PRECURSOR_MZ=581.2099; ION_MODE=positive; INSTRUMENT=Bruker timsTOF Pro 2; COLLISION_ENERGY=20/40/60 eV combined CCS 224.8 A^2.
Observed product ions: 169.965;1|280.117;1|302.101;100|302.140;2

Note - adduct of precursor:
[2M+Na]+
Monoisotopic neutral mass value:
279.1107
Candidate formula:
C14H17NO5
